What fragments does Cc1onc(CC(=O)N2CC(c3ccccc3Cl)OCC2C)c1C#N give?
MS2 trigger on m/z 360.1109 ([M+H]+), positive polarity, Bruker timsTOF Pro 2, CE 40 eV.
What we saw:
**High (> 30 %)** 121.040 [C6H5N2O+], 154.042 [C8H9ClN+]
**Mid (5–30 %)** 118.066 [C8H8N+], 119.073 [C8H9N+], 125.015 [C7H6Cl+], 130.066, 137.016 [C8H6Cl+], 139.031 [C8H8Cl+], 148.051 [C7H6N3O+], 149.035 [C7H5N2O2+], 158.097 [C11H12N+], 180.059 [C10H11ClN+], 194.074 [C11H13ClN+], 212.084 [C11H15ClNO+]
**Low (≤ 5 %)** 91.055 [C7H7+], 117.058 [C8H7N+], 142.079 [C11H10+], 144.081 [C10H10N+], 153.035, 238.064 [C12H13ClNO2+]
Collision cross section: 177.9
